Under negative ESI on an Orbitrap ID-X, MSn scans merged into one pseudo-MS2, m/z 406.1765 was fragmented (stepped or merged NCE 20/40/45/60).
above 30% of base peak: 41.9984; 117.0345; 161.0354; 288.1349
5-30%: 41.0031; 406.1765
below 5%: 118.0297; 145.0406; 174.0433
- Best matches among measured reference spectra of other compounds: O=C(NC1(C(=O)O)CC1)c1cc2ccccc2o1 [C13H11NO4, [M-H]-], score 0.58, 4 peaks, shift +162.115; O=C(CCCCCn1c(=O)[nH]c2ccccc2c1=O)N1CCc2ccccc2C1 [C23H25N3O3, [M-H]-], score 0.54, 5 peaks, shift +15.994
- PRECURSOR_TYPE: [M-H]-
- Monoisotopic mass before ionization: 407.1845
- Deduce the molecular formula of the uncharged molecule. C23H25N3O4
- Can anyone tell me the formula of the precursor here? C23H24N3O4-
- Annotated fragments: 288.1349 C15H18N3O3-; 161.0354 C8H5N2O2-; 117.0345 C8H5O-
- What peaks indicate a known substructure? 41.9984 = cyanate
- Report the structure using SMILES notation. O=C(Nc1ccccc1C(=O)NCCCN1CCOCC1)c1cc2ccccc2o1
